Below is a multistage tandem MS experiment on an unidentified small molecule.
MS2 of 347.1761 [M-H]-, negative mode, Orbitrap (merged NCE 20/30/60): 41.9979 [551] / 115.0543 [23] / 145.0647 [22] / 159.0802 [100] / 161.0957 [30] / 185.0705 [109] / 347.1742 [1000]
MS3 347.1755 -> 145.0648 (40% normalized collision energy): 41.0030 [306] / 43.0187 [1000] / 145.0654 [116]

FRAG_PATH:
C22H23N2O2- -(C12H14N2O)-> C10H9O-
1. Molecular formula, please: C22H24N2O2
2. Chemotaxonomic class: Indoles
3. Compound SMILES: O=C(NCCc1c[nH]c2ccccc12)C1(c2ccccc2)CCOCC1
